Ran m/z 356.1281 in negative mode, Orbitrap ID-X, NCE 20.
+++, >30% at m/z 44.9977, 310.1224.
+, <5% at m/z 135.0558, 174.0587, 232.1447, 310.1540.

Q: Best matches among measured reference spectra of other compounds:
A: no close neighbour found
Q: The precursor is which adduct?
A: [M+HCOO]-
Q: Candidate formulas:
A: C9H22ClN7OS (+1.3 ppm), C14H21N3O3S (-1.5 ppm), C14H18F5NO (-3.1 ppm), C16H22ClNO3 (+3.5 ppm), C14H19ClFN5 (-4.5 ppm); 16 CHNOPSFCl formulas within 5 ppm
Q: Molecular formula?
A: C14H21N3O3S
Q: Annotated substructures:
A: amide, sulfonamide, pyridine, piperidine
Q: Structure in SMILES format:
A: Cc1ncccc1C(=O)NCC1CCN(S(C)(=O)=O)CC1
